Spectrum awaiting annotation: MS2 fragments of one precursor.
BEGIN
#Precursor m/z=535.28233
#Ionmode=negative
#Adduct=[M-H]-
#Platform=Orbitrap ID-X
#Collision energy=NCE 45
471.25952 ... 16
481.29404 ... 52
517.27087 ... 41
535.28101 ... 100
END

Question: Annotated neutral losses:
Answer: H2O (water) to 517.27087
Question: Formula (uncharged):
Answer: C30H45ClO6
Question: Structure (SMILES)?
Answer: CC1(C)CCC2(C(=O)O)CCC3=C(C(CCl)CC4C3(C)CCC3C4(C)CC(O)C(O)C3(C)C(=O)O)C2C1
Question: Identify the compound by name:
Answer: Senegenin
